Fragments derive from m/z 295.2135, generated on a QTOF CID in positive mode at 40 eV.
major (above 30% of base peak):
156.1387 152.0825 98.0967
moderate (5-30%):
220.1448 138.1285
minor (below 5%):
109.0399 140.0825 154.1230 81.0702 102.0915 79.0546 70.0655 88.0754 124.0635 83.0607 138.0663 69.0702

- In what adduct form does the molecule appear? [M+H]+
- What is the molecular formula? C15H26N4O2
- Propose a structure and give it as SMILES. COc1ccnc(N(C)CC2CCN(CC(C)O)CC2)n1
- Identify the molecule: 1-(4-{[(4-methoxypyrimidin-2-yl)(methyl)amino]methyl}piperidin-1-yl)propan-2-ol
